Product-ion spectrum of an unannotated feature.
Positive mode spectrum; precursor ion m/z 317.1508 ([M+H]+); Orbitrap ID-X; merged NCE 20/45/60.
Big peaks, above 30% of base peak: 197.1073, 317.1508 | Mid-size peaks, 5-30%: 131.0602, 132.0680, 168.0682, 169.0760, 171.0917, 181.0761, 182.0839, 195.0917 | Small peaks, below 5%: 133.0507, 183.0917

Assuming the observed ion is [M+H]+, M is 317.1508 - 1.0073 = 316.1435 Da.
Searched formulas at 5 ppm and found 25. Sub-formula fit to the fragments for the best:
C18H16N6 -0.4 ppm, 100%
C17H20N2O4 +3.8 ppm, 98%
C15H17FN6O -4.0 ppm, 100%
C7H19ClF2N10 -4.9 ppm, 81%
Rather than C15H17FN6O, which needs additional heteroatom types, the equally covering C18H16N6 is selected (-0.4 ppm, RDBE 14).
Fragment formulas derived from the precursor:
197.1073 C13H13N2+, loss of C5H4N4
171.0917 C11H11N2+, loss of C7H6N4
169.0760 C11H9N2+, loss of C7H8N4
132.0680 C8H8N2+, loss of C10H9N4
131.0602 C8H7N2+, loss of C10H10N4
Assign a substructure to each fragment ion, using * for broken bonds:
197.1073 *CCC(CC*)c1ccc2cccnc2n1
131.0602 *c1ccc2cccnc2n1
Taken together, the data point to N#Cc1ccnc(N2CCC(c3ccc4cccnc4n3)CC2)n1 (C18H16N6).
